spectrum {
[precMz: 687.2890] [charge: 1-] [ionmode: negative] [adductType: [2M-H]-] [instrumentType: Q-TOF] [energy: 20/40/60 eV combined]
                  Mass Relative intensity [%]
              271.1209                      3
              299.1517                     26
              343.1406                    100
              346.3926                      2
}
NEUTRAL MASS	344.1485
FORMULA	C17H20N4O4
FRAGMENTS	343.1406 C17H19N4O4-, 299.1517 C16H19N4O2-
SMILES	C1CN(C(=O)c2ccc(C(=O)O)cc2)CCC1c1n[nH]c(=O)n1CC
